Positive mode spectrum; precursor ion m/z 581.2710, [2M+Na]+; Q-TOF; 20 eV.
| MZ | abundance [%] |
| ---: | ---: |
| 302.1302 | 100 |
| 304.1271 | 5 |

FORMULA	C14H21N3OS
